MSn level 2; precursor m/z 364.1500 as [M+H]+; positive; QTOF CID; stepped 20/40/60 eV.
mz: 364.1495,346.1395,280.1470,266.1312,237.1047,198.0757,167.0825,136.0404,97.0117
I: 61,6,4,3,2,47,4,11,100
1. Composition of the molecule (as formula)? C18H22FN3O2S
2. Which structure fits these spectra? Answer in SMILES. C1C(F)CN(Cc2cccs2)C1CN(C)C(=O)c1ccc(C)[nH]c1=O
